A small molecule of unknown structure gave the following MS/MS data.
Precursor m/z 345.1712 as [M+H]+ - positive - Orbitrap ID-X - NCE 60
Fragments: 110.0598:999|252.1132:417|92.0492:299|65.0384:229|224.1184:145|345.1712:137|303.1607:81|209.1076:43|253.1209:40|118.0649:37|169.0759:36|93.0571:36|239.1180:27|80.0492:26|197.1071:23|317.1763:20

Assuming [M+H]+, subtracting the adduct gives 345.1712 - 1.0073 = 344.1639 Da for the neutral.
At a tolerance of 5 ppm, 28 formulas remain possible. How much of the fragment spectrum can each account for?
C21H20N4O +0.6 ppm, 100%
C11H18F2N10O +1.8 ppm, 100%
C13H24N6O3S +2.5 ppm, 96%
C18H21FN4O2 -2.7 ppm, 96%
C9H23F2N8O2P -3.0 ppm, 82%
Fragment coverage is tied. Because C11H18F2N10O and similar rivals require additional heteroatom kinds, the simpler C21H20N4O is chosen (+0.6 ppm; RDBE 14).
Candidate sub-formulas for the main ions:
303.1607 C19H19N4+, loss of C2H2O
253.1209 C15H15N3O+, loss of C6H6N
252.1132 C15H14N3O+, loss of C6H7N
224.1184 C14H14N3+, loss of C7H7NO
209.1076 C14H13N2+, loss of C7H8N2O
169.0759 C11H9N2+, loss of C10H12N2O
93.0571 C6H7N+, loss of C15H14N3O
92.0492 C6H6N+, loss of C15H15N3O
Assigned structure Cc1ccc(-c2nc(C)c3c(n2)N(Cc2ccccn2)C(=O)CC3)cc1; molecular formula C21H20N4O.
